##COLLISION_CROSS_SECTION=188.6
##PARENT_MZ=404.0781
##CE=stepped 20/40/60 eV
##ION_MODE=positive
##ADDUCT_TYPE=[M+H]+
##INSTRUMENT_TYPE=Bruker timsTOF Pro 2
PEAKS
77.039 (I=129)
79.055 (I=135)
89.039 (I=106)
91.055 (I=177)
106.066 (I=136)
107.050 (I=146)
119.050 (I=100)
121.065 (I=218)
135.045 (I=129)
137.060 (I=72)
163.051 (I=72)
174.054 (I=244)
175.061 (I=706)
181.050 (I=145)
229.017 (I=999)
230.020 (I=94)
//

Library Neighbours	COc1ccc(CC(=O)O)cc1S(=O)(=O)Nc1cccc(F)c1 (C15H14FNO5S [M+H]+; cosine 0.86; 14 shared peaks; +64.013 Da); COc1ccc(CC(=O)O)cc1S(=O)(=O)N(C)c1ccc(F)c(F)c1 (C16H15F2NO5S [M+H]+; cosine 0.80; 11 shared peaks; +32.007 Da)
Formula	C17H16F3NO5S
Fragments	229.017 C9H9O5S+, 174.054 C8H7F3N+, 121.065 C8H9O+, 107.050 C7H7O+, 106.066 C7H8N+
Groups	carboxylic acid, methoxy, aniline nitrogen, sulfonamide, benzene ring, trifluoromethyl
Smiles	COc1ccc(CC(=O)O)cc1S(=O)(=O)Nc1ccc(C)c(C(F)(F)F)c1
